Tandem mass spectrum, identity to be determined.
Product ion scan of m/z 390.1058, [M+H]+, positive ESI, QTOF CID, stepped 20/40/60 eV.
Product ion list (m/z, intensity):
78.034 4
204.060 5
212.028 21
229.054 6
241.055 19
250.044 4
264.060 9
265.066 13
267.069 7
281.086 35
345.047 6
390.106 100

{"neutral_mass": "389.0980", "precursor_ion": "C17H20N5O2S2+", "fragments": "345.047 C15H13N4O2S2+; 281.086 C15H13N4S+; 267.069 C14H11N4S+; 264.060 C15H10N3S+; 241.055 C12H9N4S+; 229.054 C11H9N4S+; 212.028 C11H6N3S+; 204.060 C10H10N3S+", "formula": "C17H19N5O2S2", "groups": "aniline nitrogen, sulfonamide, pyridine, thiophene, pyrimidine", "smiles": "CN(C)S(=O)(=O)C1(CNc2nc(-c3ccccn3)nc3sccc23)CC1"}
